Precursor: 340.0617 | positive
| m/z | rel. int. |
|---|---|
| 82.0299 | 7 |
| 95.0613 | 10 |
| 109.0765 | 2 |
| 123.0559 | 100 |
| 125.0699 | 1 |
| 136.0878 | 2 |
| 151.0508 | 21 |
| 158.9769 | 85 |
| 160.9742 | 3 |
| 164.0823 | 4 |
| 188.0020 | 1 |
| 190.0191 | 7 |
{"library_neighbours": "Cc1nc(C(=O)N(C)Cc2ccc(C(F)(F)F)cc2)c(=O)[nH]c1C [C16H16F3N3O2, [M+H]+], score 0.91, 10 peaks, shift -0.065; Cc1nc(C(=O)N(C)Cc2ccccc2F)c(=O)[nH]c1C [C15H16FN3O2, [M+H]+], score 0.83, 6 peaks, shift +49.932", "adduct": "[M+H]+", "neutral_mass": "339.0541", "formula": "C15H15Cl2N3O2", "precursor_ion": "C15H16Cl2N3O2+", "smiles": "c1(CN(C)C(=O)c2nc(C)c(C)[nH]c2=O)cc(Cl)cc(Cl)c1", "instrument": "Bruker timsTOF Pro 2", "collision_energy": "40 eV", "ccs": "176.6"}
